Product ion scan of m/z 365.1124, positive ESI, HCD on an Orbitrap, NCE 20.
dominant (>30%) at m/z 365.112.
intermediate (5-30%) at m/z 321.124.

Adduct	[M+H]+
Candidate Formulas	C20H16N2O5 (-2.2 ppm), C16H12F4N6 (-2.3 ppm), C11H15F3N8OS (+2.6 ppm), C10H26Cl2N6S2 (+3.8 ppm), C13H16N8O3S (-4.1 ppm); 66 CHNOPSFCl formulas within 5 ppm
Formula	C20H16N2O5
Fragments	321.124 C19H17N2O3+
Class	Camptothecins
Smiles	CCC1(O)C(=O)OCc2c1cc1n(c2=O)Cc2cc3c(O)cccc3nc2-1
Name	10-Hydroxycamptothecin
